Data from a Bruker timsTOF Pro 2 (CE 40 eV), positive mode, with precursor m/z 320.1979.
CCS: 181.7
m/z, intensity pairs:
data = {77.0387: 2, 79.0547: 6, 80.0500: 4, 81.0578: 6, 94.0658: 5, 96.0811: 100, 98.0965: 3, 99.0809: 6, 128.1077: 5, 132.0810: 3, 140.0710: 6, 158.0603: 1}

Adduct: [M+H]+
Formula: C17H25N3O3
Smiles: COCC1(O)CCN(C(=O)NC2Cc3ccccc3C2N)CC1
